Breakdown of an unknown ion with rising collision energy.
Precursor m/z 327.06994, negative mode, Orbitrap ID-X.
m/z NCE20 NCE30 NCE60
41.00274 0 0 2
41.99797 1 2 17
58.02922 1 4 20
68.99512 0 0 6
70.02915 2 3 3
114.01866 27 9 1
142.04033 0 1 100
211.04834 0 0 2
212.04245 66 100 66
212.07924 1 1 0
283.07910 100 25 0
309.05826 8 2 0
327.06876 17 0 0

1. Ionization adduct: [M-H]-
2. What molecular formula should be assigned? C13H11F3N4O3
3. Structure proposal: NC(=O)CC(Nc1nc(C(F)(F)F)nc2ccccc12)C(=O)O
